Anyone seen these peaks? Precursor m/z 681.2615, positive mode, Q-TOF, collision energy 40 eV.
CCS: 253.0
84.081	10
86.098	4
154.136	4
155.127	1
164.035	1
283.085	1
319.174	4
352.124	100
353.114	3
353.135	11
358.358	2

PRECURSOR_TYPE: [2M+Na]+. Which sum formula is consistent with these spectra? C15H18F3N3O2. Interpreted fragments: 84.081 C5H10N+. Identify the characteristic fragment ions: 84.081 = tetrahydropyridinium (piperidine type). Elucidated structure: CCOc1ncc(C)cc1NC(=O)N1CC2C(C1)C2C(F)(F)F.
